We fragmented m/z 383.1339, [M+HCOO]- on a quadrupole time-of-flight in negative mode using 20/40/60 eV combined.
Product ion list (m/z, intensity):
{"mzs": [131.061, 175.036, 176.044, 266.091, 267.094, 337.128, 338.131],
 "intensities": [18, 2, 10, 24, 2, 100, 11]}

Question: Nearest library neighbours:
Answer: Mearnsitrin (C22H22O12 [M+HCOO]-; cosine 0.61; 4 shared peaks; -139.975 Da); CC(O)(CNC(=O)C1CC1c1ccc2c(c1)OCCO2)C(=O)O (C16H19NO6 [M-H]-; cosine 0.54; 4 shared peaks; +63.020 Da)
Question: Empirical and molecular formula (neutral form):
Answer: C16H17F3N4O
Question: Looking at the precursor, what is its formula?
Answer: C17H18F3N4O3-
Question: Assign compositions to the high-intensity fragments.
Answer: 337.128 C16H16F3N4O-; 266.091 C13H11F3N3-; 176.044 C6H5F3N3-; 131.061 C8H7N2-
Question: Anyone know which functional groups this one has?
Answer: amide; benzene ring; pyrimidine; trifluoromethyl
Question: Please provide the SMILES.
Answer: CCNC(=O)c1cccc(CNc2nc(C)cc(C(F)(F)F)n2)c1
